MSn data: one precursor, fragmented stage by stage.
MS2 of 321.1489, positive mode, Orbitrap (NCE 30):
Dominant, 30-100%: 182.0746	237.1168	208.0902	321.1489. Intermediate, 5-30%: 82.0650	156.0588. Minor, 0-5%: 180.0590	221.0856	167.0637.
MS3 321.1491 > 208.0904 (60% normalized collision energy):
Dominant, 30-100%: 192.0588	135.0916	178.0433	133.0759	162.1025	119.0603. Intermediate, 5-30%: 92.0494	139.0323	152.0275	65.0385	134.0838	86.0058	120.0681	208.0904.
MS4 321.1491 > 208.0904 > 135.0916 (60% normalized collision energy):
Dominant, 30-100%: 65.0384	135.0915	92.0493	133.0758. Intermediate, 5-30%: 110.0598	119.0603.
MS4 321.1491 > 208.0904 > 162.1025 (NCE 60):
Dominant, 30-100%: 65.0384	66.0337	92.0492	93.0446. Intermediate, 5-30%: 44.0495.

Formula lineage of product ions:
C14H21N6OS+ -(C4H7N3O)-> C10H14N3S+ -(CH2S)-> C9H12N3+
adduct	[M+H]+
formula	C14H20N6OS
smiles	CSc1ncc(C)c(N2CCN(Cc3noc(C)n3)CC2)n1
